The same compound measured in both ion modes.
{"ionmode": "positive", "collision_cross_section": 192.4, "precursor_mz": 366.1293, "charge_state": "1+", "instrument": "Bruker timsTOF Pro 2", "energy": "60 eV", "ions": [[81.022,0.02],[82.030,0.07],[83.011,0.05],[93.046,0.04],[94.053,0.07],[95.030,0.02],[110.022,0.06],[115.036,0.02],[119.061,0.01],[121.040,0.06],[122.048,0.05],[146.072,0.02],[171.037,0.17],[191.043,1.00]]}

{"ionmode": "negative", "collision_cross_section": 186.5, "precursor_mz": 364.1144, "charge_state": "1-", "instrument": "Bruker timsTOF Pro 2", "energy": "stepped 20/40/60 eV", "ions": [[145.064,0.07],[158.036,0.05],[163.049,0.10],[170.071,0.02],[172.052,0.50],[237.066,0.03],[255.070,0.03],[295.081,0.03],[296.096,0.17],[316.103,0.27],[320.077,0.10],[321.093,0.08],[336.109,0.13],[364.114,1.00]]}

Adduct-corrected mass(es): 365.1220 from 366.1293 as [M+H]+, 365.1217 from 364.1144 as [M-H]-.
Question: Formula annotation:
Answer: C15H14F3N7O
Question: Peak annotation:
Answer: from the [M+H]+ precursor, 191.043 C7H6F3N2O+; 171.037 C7H5F2N2O+; 121.040 C6H5N2O+; 83.011 C2H2F3+
Question: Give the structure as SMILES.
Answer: Cc1nn(CC(F)(F)F)cc1C(=O)Nc1cccc(-n2nnnc2C)c1
Question: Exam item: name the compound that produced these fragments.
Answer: 3-methyl-N-[3-(5-methyl-1H-1,2,3,4-tetrazol-1-yl)phenyl]-1-(2,2,2-trifluoroethyl)-1H-pyrazole-4-carboxamide
